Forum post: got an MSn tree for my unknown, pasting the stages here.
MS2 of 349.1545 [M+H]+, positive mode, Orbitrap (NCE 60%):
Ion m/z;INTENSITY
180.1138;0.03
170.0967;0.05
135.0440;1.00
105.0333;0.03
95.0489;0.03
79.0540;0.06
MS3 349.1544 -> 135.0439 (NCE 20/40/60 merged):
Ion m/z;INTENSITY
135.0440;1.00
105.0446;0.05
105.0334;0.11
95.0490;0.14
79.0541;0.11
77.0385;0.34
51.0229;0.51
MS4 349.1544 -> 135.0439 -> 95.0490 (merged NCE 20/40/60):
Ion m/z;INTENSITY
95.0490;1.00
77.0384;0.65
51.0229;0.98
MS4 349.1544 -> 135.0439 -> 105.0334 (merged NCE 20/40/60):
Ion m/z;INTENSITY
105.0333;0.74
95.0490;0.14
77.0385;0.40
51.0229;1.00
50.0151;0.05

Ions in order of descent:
C21H21N2O3+ -(C13H14N2O)-> C8H7O2+ -(C2O)-> C6H7O+
C21H21N2O3+ -(C13H14N2O)-> C8H7O2+ -(CH2O)-> C7H5O+
FORMULA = C21H20N2O3
SMILES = Cc1ccc(-n2cccc2CC(=O)NCc2ccc3c(c2)OCO3)cc1
NAME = N-[(2H-1,3-BENZODIOXOL-5-YL)METHYL]-2-[1-(4-METHYLPHENYL)-1H-PYRROL-2-YL]ACETAMIDE
